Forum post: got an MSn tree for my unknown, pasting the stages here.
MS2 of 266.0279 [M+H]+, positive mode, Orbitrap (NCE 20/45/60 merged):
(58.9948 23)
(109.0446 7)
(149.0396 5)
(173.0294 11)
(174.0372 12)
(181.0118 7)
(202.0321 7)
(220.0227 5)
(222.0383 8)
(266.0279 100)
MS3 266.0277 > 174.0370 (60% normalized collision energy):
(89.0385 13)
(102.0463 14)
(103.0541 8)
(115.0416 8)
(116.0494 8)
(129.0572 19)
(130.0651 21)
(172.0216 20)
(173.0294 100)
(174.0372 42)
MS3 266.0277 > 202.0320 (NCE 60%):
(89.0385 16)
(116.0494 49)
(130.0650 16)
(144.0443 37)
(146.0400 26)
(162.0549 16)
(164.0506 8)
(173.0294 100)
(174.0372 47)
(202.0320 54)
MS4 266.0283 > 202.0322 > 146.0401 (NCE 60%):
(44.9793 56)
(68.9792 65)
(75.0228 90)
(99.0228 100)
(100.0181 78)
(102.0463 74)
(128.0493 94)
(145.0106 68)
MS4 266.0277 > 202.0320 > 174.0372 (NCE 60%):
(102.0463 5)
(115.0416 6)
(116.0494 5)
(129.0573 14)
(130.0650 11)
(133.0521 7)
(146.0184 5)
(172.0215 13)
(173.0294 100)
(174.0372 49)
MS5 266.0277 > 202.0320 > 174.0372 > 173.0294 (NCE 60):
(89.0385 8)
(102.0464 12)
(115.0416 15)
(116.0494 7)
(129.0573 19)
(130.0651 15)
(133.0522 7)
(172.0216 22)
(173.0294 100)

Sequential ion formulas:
C12H9FNO3S+ -(C2HFO3)-> C10H8NS+
C12H9FNO3S+ -(CHFO2)-> C11H8NOS+ -(CO)-> C10H8NS+ -(H)-> C10H7NS+
Formula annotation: C12H8FNO3S. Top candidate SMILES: c1(C=Cc2ccc(O)c(F)c2)ncc(C(=O)O)s1. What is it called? 2-[2-(3-fluoro-4-hydroxyphenyl)ethenyl]-1,3-thiazole-5-carboxylic acid.
